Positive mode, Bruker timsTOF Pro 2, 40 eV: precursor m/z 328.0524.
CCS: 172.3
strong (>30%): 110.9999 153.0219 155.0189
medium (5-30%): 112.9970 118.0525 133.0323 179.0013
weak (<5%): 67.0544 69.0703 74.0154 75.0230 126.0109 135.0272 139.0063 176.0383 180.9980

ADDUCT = [M+H]+
CANDIDATE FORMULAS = C9H17Cl2F2NO5 (-0.2 ppm), C20H10NO2P (+0.6 ppm), C13H14ClN3O3S (+2.1 ppm), C11H5N9O4 (-4.1 ppm); 93 CHNOPSFCl formulas within 10 ppm
FORMULA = C13H14ClN3O3S
FRAGMENTS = 179.0013 C8H4ClN2O+; 153.0219 C7H6ClN2+; 133.0323 C5H9O2S+; 118.0525 C7H6N2+; 110.9999 C6H4Cl+; 69.0703 C5H9+; 67.0544 C5H7+
SMILES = O=S1(=O)CCC(CNc2nc(-c3cccc(Cl)c3)no2)C1
